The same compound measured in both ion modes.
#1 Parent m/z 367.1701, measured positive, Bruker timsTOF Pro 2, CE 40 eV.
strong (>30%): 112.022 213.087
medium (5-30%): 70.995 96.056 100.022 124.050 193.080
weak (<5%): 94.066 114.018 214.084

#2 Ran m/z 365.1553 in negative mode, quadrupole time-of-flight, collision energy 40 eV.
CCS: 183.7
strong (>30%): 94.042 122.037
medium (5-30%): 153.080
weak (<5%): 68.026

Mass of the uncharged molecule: 366.1628 from 367.1701 as [M+H]+, 366.1626 from 365.1553 as [M-H]-.
{"formula": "C16H23FN6OS", "fragments": "from the [M-H]- precursor, 122.037 C5H4N3O-", "smiles": "Cc1nc(CN2CC(F)CC2CN(C)C(=O)CCc2nnc[nH]2)cs1"}
